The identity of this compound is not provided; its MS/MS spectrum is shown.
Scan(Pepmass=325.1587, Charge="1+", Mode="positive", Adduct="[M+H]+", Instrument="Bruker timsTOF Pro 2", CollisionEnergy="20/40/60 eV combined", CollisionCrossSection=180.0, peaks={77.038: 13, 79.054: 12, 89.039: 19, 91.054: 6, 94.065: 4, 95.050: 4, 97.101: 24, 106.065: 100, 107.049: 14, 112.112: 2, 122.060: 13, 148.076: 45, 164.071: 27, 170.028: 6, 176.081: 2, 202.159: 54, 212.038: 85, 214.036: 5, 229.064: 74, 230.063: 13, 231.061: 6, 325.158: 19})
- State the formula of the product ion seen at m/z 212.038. C9H10NO3S+
- Loss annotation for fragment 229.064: C7H12
- Indicative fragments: 91.054 = benzyl/tropylium, 77.038 = phenyl
- From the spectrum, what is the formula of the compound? C16H24N2O3S
- Report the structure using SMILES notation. CC(=O)NCc1ccc(S(=O)(=O)NCC2CCCCC2)cc1
- State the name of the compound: N-({4-[(cyclohexylmethyl)sulfamoyl]phenyl}methyl)acetamide
